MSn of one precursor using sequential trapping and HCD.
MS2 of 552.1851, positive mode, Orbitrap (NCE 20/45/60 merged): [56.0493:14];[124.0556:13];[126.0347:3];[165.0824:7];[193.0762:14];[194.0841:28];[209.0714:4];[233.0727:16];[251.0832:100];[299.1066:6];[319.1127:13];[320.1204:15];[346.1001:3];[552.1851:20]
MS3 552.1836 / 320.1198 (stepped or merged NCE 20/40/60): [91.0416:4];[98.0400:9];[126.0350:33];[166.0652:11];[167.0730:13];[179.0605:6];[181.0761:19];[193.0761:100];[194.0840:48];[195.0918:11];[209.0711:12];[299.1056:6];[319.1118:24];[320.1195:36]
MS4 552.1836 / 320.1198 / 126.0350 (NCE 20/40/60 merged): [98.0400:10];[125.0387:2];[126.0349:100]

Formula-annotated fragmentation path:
C31H24F2N5O3+, minus C12H9FN2O2 gives C19H15FN3O+, minus C13H10N2 gives C6H5FNO+
Question: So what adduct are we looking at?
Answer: [M+H]+
Question: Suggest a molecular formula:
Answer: C31H23F2N5O3
Question: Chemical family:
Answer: Benzene and substituted derivatives / Anilides
Question: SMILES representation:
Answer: Cc1c(C(=O)Nc2ccc(Oc3ccnc4[nH]cc(-c5ccccc5)c34)c(F)c2)c(=O)n(-c2ccc(F)cc2)n1C
